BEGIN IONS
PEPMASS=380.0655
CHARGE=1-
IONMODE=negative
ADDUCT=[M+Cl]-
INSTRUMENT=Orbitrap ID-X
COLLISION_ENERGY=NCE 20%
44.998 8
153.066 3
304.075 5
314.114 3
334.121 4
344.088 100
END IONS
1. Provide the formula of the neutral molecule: C14H17F2N3O3S
2. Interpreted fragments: 344.088 C14H16F2N3O3S-
3. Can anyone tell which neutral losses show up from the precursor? ClH (hydrogen chloride) to 344.088
4. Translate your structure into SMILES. CNC(=O)C1CCCN1C(=O)CNC(=O)c1ccsc1C(F)F
